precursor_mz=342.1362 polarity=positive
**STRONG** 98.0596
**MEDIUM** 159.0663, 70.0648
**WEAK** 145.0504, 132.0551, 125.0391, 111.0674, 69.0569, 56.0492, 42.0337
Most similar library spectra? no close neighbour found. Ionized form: [M+H]+. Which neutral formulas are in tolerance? C17H16FN5O2 (+0.4 ppm), C12H16F5N5O (+4.2 ppm), C13H25Cl2N3O3 (+4.8 ppm); 26 CHNOPSFCl formulas within 5 ppm. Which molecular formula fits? C17H16FN5O2. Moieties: amide, nitrile, benzene ring, aryl fluoride. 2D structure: CN(C(=O)COc1ccc(F)cc1)C1CN(c2nccnc2C#N)C1. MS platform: Orbitrap ID-X. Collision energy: NCE 60%.
